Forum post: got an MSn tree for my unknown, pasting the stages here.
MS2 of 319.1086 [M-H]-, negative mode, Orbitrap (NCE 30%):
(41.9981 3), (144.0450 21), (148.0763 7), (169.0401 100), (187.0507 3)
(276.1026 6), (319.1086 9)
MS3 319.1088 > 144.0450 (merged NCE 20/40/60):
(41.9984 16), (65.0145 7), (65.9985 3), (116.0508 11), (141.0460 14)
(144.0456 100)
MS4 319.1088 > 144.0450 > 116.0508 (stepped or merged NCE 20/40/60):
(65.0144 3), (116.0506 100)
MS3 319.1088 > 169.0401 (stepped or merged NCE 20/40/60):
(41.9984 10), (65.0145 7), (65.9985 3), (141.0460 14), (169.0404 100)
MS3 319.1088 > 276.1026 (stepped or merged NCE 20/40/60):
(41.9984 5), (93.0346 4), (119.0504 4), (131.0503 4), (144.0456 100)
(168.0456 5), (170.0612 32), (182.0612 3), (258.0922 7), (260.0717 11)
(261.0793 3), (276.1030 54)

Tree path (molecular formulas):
C19H15N2O3- -(C10H9NO2)-> C9H6NO- -(CO)-> C8H6N-
C19H15N2O3- -(C9H10O2)-> C10H5N2O-
C19H15N2O3- -(CHNO)-> C18H14NO2-
{"formula": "C19H16N2O3", "smiles": "CC1Oc2ccccc2C1NC(=O)c1c[nH]c(=O)c2ccccc12"}
